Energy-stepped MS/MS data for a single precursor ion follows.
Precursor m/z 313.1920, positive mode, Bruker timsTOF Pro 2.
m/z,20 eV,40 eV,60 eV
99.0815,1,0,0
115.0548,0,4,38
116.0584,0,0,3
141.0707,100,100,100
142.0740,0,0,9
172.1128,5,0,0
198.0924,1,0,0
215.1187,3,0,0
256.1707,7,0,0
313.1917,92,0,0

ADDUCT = [M+H]+
FRAGMENTS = 141.0707 C11H9+
FORMULA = C19H24N2O2
SMILES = CC(NC(=O)N(C)Cc1ccc2ccccc2c1)C1CCCO1
